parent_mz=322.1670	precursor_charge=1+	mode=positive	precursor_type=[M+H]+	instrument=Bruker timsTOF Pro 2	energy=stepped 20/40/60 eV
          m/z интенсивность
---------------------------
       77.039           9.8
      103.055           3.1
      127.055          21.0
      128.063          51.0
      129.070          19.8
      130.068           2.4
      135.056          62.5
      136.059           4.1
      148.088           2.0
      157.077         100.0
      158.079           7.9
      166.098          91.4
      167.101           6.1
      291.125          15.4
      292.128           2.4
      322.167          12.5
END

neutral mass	321.1590
neutral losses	CH5N (methylamine) to 291.125
formula	C18H19N5O
groups	amide, benzene ring, pyrazole
smiles	CN(Cc1cc(-c2ccccc2)[nH]n1)C(=O)c1cc(C2CC2)[nH]n1
